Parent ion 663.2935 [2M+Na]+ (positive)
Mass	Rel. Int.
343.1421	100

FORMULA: C20H20N2O2
INSTRUMENT: Bruker timsTOF Pro 2
COLLISION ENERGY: 20 eV
CCS: 253.4
